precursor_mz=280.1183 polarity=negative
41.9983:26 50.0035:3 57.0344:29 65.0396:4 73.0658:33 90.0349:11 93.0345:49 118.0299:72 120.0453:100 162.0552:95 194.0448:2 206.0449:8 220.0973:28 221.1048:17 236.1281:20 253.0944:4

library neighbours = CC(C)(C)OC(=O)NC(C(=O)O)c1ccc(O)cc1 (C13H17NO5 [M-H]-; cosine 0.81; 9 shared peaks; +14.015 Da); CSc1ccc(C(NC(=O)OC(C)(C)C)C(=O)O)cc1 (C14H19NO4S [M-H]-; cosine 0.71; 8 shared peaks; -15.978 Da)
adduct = [M-H]-
candidate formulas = C8H20N5O4P (+1.0 ppm), C12H21F2NO2S (-1.9 ppm), C15H20FNOS (+2.2 ppm), C14H19NO5 (-2.7 ppm), C10H15F4N5 (-2.8 ppm); 6 CHNOPSFCl formulas within 5 ppm
formula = C14H19NO5
diagnostic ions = 41.9983 = cyanate
class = Organic acids and derivatives > Carboxylic acids and derivatives
smiles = COc1ccccc1C(NC(=O)OC(C)(C)C)C(=O)O
instrument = Orbitrap ID-X, MSn scans merged into one pseudo-MS2
collision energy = merged NCE 15/20/40/60
